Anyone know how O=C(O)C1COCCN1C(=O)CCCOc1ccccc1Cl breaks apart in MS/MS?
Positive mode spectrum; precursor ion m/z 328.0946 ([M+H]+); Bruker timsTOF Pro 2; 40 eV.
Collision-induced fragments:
ABUNDANT [over 30%]: 86.0602 [C4H8NO+] / 130.0504 [C5H8NO3+] / 200.0921 [C9H14NO4+]
LESS ABUNDANT [5 to 30%]: 132.0659 [C5H10NO3+] / 141.0104 [C7H6ClO+] / 155.0261 [C8H8ClO+]
LOW ABUNDANCE [up to 5%]: 112.0390 [C5H6NO2+] / 154.0865 [C8H12NO2+]
